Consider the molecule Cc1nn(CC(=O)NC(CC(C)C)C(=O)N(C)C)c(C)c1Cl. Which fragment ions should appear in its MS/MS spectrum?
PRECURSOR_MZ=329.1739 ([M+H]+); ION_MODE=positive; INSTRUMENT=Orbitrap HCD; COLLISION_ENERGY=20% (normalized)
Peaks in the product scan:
{"masses": [46.065,143.037,256.121,284.117,329.174], "heights": [0.21,0.03,1.00,0.15,0.03], "ion": ["C2H8N+","C6H8ClN2+","C12H19ClN3O+","C13H19ClN3O2+","C15H26ClN4O2+"]}
